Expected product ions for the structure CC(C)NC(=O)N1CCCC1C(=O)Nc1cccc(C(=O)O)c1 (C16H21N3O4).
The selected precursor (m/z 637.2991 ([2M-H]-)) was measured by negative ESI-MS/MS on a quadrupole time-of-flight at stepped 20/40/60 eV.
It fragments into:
abundant [>30%]: 233.0936 [C12H13N2O3-],318.1460 [C16H20N3O4-] | less abundant [5-30%]: 136.0406 [C7H6NO2-],189.1034 [C11H13N2O-]
Collision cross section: 249.9
